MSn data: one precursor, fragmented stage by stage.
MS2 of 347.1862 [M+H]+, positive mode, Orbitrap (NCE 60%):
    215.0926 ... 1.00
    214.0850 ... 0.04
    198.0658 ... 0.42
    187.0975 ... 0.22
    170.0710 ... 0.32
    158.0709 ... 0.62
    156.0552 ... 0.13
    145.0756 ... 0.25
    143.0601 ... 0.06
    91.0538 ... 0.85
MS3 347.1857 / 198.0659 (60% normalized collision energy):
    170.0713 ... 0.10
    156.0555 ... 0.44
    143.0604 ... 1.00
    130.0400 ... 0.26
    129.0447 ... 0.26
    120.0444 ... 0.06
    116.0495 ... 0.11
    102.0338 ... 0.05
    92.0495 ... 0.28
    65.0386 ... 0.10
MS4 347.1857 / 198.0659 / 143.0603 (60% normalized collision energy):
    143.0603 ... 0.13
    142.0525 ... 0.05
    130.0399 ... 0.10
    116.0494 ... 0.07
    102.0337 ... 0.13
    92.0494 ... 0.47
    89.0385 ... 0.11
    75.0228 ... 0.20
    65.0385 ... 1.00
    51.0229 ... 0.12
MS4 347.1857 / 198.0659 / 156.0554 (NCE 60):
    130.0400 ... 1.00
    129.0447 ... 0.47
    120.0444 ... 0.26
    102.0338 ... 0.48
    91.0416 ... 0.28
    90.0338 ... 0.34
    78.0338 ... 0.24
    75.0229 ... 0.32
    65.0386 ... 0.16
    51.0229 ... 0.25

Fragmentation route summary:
C21H23N4O+, minus C10H15N gives C11H8N3O+, minus C2HNO gives C9H7N2+
C21H23N4O+, minus C10H15N gives C11H8N3O+, minus C2H2O gives C9H6N3+
Which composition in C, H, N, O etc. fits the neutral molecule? C21H22N4O. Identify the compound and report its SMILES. CC(CCc1ccccc1)N1CC(O)=C(c2nc3ccccc3[nH]2)C1=N.
